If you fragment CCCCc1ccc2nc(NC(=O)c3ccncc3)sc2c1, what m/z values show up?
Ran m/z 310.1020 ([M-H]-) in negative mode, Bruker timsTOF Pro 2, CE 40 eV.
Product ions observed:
>30%: 310.103 [C17H16N3OS-] 267.049 [C14H9N3OS-] 204.073 [C11H12N2S-] 161.018 [C8H5N2S-]
5-30%: 189.013 [C9H5N2OS-] 134.007 [C7H4NS-] 78.036 [C5H4N-]
<5%: 280.054 [C15H10N3OS-] 206.065 176.017 [C9H6NOS-] 135.003
Ion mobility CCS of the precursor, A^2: 181.1
